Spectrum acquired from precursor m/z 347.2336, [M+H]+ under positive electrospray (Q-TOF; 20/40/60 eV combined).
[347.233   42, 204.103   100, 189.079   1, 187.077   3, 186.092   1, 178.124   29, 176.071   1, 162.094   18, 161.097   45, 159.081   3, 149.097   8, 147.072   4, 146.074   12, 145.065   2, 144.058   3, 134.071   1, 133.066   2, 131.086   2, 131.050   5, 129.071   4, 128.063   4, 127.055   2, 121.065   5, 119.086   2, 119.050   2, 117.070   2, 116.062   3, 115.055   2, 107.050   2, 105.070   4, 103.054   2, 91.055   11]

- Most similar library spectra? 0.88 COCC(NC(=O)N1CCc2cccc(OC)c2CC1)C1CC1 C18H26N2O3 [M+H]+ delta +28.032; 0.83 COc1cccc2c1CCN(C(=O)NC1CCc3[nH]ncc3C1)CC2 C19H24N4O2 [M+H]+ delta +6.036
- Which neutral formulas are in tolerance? C20H30N2O3 (+2.0 ppm), C15H31ClN6O (+4.4 ppm), C18H27FN6 (-5.2 ppm); 20 CHNOPSFCl formulas within 10 ppm
- Determine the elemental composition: C20H30N2O3
- Assign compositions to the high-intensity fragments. 204.103 C12H14NO2+, 178.124 C11H16NO+, 162.094 C10H12NO+, 161.097 C11H13O+, 149.097 C10H13O+, 146.074 C10H10O+, 131.050 C9H7O+, 91.055 C7H7+
- Diagnostic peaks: 91.055 = benzyl/tropylium
- Key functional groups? methoxy; urea; benzene ring
- Which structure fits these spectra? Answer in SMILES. COc1cccc2c1CCN(C(=O)NCCC1CCOC(C)C1)CC2
